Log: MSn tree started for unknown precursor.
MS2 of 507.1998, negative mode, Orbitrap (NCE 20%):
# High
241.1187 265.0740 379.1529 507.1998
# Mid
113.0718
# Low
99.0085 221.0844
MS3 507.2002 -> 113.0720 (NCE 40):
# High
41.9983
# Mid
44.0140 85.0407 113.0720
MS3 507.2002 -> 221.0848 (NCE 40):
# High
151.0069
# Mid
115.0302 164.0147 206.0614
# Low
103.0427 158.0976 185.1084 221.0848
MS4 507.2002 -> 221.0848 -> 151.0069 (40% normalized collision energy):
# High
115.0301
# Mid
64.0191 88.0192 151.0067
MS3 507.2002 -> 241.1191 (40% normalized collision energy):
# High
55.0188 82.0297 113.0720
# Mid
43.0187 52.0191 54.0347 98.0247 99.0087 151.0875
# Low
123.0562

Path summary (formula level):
C24H32ClN4O6- -(C19H23ClN2O5)-> C5H9N2O-
C24H32ClN4O6- -(C12H18N2O6)-> C12H14ClN2- -(C5H10)-> C7H4ClN2-
C24H32ClN4O6- -(C13H15ClN2O2)-> C11H17N2O4-
1. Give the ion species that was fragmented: [M-H]-
2. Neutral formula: C24H33ClN4O6
3. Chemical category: Organic acids and derivatives > Carboxylic acids and derivatives > Amino acids, peptides, and analogues
4. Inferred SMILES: CCOC1OC(=O)CC1NC(=O)C1CCCN1C(=O)C(NC(=O)c1ccc(N)c(Cl)c1)C(C)(C)C
5. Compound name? Belnacasan
